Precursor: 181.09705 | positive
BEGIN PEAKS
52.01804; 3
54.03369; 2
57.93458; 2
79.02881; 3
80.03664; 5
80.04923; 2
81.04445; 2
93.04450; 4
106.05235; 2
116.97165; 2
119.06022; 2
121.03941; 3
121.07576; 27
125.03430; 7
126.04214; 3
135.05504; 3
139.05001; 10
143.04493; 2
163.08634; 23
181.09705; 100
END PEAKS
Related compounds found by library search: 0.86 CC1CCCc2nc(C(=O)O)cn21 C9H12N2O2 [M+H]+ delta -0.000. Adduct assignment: [M+H]+. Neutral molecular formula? C9H12N2O2. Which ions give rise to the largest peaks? 163.08634 C9H11N2O+, 139.05001 C6H7N2O2+, 125.03430 C5H5N2O2+, 121.07576 C7H9N2+, 80.03664 C4H4N2+. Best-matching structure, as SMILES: CC1CCCc2ncc(C(=O)O)n21. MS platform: Orbitrap ID-X. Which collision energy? NCE 20/45/60 merged.
